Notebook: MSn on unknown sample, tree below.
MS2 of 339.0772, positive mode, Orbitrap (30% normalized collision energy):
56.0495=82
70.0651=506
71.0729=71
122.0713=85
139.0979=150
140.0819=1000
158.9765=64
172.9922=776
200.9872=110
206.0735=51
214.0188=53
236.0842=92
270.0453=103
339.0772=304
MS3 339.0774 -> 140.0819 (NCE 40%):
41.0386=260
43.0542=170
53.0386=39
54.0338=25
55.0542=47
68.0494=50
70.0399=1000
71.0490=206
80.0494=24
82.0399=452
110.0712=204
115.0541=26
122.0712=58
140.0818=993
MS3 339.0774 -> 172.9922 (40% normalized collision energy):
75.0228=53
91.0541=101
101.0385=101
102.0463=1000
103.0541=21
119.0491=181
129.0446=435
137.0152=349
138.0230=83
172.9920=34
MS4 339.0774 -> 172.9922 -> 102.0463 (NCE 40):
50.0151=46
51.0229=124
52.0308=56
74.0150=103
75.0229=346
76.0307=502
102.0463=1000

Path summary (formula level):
C15H17Cl2N4O+ -(C7H10N4O)-> C8H7Cl2+ -(Cl2H)-> C8H6+
Q: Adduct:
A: [M+H]+
Q: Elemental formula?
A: C15H16Cl2N4O
Q: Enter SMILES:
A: O=C(CCc1c(Cl)cccc1Cl)N1CC(Cn2ccnn2)C1
